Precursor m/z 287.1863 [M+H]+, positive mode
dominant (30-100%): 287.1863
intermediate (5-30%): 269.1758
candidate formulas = C16H30S2 (+0.5 ppm), C16H22N4O (-1.2 ppm), C8H24ClFN8 (-2.2 ppm); 6 CHNOPSFCl formulas within 5 ppm
formula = C16H22N4O
fragments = 269.1758 C16H21N4+
rdbe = 8
smiles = CCC(C)(C)c1ccc(C(=O)Nc2nc(C)n(C)n2)cc1
name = N-(1,5-dimethyl-1H-1,2,4-triazol-3-yl)-4-(2-methylbutan-2-yl)benzamide
instrument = Orbitrap ID-X
collision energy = NCE 20
